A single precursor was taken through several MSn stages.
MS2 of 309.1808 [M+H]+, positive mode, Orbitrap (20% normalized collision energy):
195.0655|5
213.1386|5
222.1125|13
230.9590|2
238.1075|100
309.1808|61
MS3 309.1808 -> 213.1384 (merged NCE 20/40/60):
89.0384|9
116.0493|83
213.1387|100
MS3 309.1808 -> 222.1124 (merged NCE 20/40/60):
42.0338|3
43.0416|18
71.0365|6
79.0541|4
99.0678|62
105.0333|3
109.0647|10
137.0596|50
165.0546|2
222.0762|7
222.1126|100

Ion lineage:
C16H25N2O4+ -(C2H8O4)-> C14H17N2+
C16H25N2O4+ -(C4H9NO)-> C12H16NO3+
MolecularFormula: C16H24N2O4. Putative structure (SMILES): COc1cc(C(=O)NCCN2CCCC2)cc(OC)c1OC. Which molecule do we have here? 3,4,5-trimethoxy-N-[2-(1-pyrrolidinyl)ethyl]benzamide.
